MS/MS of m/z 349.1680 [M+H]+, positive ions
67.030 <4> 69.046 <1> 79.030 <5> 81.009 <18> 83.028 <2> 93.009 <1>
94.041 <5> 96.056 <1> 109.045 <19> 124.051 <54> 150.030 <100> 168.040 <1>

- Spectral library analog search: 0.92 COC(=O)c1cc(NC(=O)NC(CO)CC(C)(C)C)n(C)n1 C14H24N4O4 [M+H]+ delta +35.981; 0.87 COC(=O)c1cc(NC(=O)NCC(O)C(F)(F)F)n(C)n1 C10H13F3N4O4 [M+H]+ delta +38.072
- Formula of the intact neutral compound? C17H21FN4O3
- Which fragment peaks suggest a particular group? 109.045 = fluorobenzyl
- Which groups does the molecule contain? ester, methoxy, urea, benzene ring, pyrazole, aryl fluoride
- Putative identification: methyl 5-({[2-(2-fluorophenyl)-2-methylpropyl]carbamoyl}amino)-1-methyl-1H-pyrazole-3-carboxylate
- What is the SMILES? COC(=O)c1cc(NC(=O)NCC(C)(C)c2ccccc2F)n(C)n1
- MS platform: Bruker timsTOF Pro 2
- Which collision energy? 60 eV
- CCS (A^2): 184.4
